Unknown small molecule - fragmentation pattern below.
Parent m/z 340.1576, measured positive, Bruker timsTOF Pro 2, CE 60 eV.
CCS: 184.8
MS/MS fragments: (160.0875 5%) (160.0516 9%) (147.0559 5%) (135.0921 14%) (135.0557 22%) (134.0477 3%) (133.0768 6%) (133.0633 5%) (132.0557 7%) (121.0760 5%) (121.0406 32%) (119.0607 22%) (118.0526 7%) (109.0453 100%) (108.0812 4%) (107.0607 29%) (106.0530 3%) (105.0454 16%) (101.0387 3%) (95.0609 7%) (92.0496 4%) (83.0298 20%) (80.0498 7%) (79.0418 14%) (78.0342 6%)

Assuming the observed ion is [M+H]+, M is 340.1576 - 1.0073 = 339.1503 Da.
Elemental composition C18H18FN5O (+2.3 ppm, RDBE 12), picked from 41 formulas within 10 ppm.
Candidate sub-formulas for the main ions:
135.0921 C8H11N2+, loss of C10H8FN3O
121.0406 C6H5N2O+, loss of C12H14FN3
119.0607 C7H7N2+, loss of C11H12FN3O
109.0453 C7H6F+, loss of C11H13N5O; fluorobenzyl
80.0498 C5H6N+, loss of C13H13FN4O
Proposed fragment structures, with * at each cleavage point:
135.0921 *N(c1cccnc1)C(C)C
121.0406 *C(=O)N(*)c1cccnc1
109.0453 *Cc1cccc(F)c1
80.0498 *c1cccnc1
Structure: CC(C)N(C(=O)c1cn(Cc2cccc(F)c2)nn1)c1cccnc1 (C18H18FN5O).
